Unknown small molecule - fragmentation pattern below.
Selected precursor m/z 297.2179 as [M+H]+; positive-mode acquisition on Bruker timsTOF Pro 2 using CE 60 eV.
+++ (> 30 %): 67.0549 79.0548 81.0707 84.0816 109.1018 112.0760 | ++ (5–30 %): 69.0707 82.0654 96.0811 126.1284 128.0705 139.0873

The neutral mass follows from [M+H]+ as 297.2179 - 1.0073 = 296.2106 Da.
Entry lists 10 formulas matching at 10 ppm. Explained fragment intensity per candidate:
C9H28N8OS -0.2 ppm, 17%
C16H28N2O3 +2.1 ppm, 100%
C14H30F2N2S +2.9 ppm, 17%
C10H29N6O2P +5.6 ppm, 23%
C14H25FN6 -6.2 ppm, 95%
With C16H28N2O3, the peak at m/z 128.0705 becomes C6H10NO2+; with C14H25FN6 it stays unassigned.
Fragments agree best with C16H28N2O3, which has 4 rings plus double bonds and a +2.1 ppm error.
Identify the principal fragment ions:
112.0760 C6H10NO+, loss of C10H19NO2
109.1018 C8H13+, loss of C8H16N2O3
84.0816 C5H10N+, loss of C11H19NO3; tetrahydropyridinium (piperidine type)
81.0707 C6H9+, loss of C10H20N2O3
67.0549 C5H7+, loss of C11H22N2O3
Final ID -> O=C1CCC(C)(C(=O)NCC2(CCOC)CCCC2)CN1 | C16H28N2O3
